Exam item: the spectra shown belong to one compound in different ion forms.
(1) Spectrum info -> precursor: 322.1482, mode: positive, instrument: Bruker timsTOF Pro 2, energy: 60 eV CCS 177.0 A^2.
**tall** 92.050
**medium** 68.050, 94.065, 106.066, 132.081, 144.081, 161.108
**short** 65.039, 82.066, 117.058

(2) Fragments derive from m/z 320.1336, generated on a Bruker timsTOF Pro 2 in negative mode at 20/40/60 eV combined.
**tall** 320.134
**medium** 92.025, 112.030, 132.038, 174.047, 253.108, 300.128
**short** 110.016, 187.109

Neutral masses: 321.1409 from 322.1482 as [M+H]+; 321.1409 from 320.1336 as [M-H]-.
What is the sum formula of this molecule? C15H17F2N5O. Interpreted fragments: from the [M+H]+ precursor, 161.108 C10H13N2+, 144.081 C10H10N+, 106.066 C7H8N+, 94.065 C6H8N+, 68.050 C4H6N+. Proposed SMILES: O=C(Nc1cnn(C(F)F)c1)C1CCCN1Cc1ccccn1.
